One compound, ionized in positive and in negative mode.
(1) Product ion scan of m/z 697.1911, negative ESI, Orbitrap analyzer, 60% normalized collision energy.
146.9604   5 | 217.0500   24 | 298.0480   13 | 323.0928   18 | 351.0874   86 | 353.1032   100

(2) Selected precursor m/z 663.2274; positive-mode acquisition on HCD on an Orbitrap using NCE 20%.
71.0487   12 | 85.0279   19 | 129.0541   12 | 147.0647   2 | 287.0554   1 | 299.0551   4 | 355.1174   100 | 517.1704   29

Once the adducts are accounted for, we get 662.2217 from 697.1911 as [M+Cl]-, 662.2201 from 663.2274 as [M+H]+.
Formula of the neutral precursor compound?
C32H38O15
Product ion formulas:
from the [M+Cl]- precursor, 353.1032 C20H17O6-, 351.0874 C20H15O6-, 323.0928 C19H15O5-
Which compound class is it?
Phenylpropanoids and polyketides / Flavonoids
What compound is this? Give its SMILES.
CC(C)=CCc1c(OC2OC(CO)C(O)C(O)C2O)cc(O)c2c(=O)c(OC3OC(C)C(O)C(O)C3O)c(-c3ccc(O)cc3)oc12
What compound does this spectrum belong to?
Epimedoside A
Where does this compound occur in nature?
Epimedium diphyllum, Vancouveria hexandra and 7 more
